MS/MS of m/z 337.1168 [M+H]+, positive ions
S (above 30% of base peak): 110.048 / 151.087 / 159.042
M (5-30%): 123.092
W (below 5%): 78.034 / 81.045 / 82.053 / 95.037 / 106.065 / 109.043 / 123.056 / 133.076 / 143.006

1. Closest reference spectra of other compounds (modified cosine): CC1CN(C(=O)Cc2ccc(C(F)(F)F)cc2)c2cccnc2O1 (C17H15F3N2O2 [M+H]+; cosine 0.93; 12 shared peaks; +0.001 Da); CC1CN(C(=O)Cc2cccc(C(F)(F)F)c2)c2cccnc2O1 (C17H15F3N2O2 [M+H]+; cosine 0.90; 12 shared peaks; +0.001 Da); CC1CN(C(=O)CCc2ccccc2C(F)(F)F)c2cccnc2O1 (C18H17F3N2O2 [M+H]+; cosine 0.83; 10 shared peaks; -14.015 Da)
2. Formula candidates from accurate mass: C12H18F6N2S (+0.1 ppm), C17H15F3N2O2 (+2.9 ppm), C9H19F3N4O4S (+4.8 ppm), C17H21O5P (-9.3 ppm), C9H17FN8O3S (-9.9 ppm); 81 CHNOPSFCl formulas within 10 ppm
3. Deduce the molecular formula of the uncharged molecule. C17H15F3N2O2
4. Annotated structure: CC1CN(C(=O)Cc2ccccc2C(F)(F)F)c2cccnc2O1
5. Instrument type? Bruker timsTOF Pro 2
6. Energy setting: 40 eV
7. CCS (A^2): 170.1
